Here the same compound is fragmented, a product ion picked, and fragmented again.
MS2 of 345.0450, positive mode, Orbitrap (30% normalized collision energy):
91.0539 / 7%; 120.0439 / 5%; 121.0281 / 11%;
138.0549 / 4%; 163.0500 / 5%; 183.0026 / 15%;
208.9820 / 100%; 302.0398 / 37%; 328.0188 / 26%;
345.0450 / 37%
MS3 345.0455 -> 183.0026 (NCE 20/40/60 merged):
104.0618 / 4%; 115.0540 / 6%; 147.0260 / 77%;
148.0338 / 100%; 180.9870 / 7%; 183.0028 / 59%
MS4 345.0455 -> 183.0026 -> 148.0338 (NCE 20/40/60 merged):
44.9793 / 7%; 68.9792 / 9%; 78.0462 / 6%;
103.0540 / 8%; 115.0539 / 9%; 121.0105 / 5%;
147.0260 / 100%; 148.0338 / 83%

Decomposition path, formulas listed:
C17H14ClN2O2S+ -(C8H6N2O2)-> C9H8ClS+ -(Cl)-> C9H8S+
State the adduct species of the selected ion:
[M+H]+
Anyone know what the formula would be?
C17H13ClN2O2S
Structure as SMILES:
Cc1ccc2c(Cl)c(C(=O)Nc3ccc(C(N)=O)cc3)sc2c1
